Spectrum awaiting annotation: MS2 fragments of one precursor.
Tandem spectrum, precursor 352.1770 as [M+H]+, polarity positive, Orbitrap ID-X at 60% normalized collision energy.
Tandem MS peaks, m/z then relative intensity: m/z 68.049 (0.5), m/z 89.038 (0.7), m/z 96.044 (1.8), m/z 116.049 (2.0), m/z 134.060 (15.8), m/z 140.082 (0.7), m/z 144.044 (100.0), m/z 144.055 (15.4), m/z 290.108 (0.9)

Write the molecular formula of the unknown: C19H21N5O2. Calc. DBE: 12. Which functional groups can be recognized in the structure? amide; benzene ring; indole; pyrrolidine. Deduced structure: CN(C)c1cncc(OC2CCN(C(=O)c3ccc4[nH]ccc4c3)C2)n1.
